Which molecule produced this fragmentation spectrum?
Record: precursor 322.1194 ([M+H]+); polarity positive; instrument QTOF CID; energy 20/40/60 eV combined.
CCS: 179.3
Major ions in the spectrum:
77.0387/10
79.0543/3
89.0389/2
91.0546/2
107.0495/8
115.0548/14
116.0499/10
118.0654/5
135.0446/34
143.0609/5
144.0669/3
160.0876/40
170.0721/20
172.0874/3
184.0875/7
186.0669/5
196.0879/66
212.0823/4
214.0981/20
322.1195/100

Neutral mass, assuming [M+H]+: 322.1194 - 1.0073 = 321.1121 Da.
Q: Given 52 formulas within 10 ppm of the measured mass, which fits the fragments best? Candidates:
C15H16FN3O4 -1.1 ppm, 99%
C18H15N3O3 +2.4 ppm, 99%
C12H16N7O2P +5.6 ppm, 99%
C11H12FN9O2 +7.2 ppm, 99%
Candidate C18H15N3O3 preferred (+2.4 ppm, RDBE 13); candidates such as C15H16FN3O4 achieve the same coverage only with more heteroatom kinds.
Assigned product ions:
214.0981 C12H12N3O+, loss of C6H4O2
196.0879 C12H10N3+, loss of C6H6O3
170.0721 C10H8N3+, loss of C8H8O3
160.0876 C9H10N3+, loss of C9H6O3
135.0446 C8H7O2+, loss of C10H9N3O
Possible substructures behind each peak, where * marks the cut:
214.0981 *CC(*)C(=O)Nc1cc(-c2ccccc2)n[nH]1
160.0876 *Nc1cc(-c2ccccc2)n[nH]1
135.0446 *C1COc2ccccc2O1
Our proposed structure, O=C(Nc1cc(-c2ccccc2)n[nH]1)C1COc2ccccc2O1, matches the formula C18H15N3O3.
